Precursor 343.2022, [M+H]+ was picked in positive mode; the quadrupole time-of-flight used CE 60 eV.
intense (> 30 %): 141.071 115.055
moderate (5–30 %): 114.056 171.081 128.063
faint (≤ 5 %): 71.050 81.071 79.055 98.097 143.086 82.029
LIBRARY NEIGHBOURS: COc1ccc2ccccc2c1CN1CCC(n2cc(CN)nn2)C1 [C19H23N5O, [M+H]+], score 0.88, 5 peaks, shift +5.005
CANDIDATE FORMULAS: C11H28FN6O3P (+1.4 ppm), C20H26N2O3 (+1.7 ppm), C10H24F2N8O3 (+2.9 ppm), C17H30ClF3O (+3.5 ppm); 38 CHNOPSFCl formulas within 10 ppm
FORMULA: C20H26N2O3
RDBE: 9
GROUPS: methoxy, urea, benzene ring, piperidine
SMILES: COc1ccc2ccccc2c1CNC(=O)N1CCC(OC)CC1C
NAME: 4-methoxy-N-[(2-methoxynaphthalen-1-yl)methyl]-2-methylpiperidine-1-carboxamide
